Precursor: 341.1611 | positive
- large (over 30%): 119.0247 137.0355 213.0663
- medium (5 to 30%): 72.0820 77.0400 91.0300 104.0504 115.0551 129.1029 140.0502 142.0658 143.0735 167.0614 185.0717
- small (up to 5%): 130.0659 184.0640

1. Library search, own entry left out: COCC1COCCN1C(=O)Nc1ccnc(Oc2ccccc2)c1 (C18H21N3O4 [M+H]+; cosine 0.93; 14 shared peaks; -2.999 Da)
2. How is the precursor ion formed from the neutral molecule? [M+H]+
3. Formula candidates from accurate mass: C18H20N4O3 (+0.8 ppm), C11H26ClN6O2P (-1.5 ppm), C12H26Cl2N6O (-2.0 ppm), C15H21FN4O4 (-2.5 ppm), C14H26ClFN2O4 (-7.9 ppm); 51 CHNOPSFCl formulas within 10 ppm
4. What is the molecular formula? C18H20N4O3
5. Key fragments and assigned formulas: 213.0663 C12H9N2O2+, 137.0355 C6H5N2O2+, 119.0247 C6H3N2O+
6. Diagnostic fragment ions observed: 77.0400 = phenyl
7. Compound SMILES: O=C(NCC(=O)N1CCCC1)Nc1ccnc(Oc2ccccc2)c1
8. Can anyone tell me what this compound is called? 3-[2-oxo-2-(pyrrolidin-1-yl)ethyl]-1-(2-phenoxypyridin-4-yl)urea
9. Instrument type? Bruker timsTOF Pro 2
10. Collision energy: 60 eV
11. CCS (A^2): 187.1
